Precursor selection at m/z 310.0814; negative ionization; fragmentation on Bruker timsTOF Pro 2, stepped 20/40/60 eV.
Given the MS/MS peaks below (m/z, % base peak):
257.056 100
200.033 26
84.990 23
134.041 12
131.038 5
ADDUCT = [M-H]-
FORMULA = C14H12F3N3O2
GROUPS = amide, nitrile, benzene ring, indole, trifluoromethyl
SMILES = CN(CCC#N)C(=O)c1cc2ccc(OC(F)(F)F)cc2[nH]1
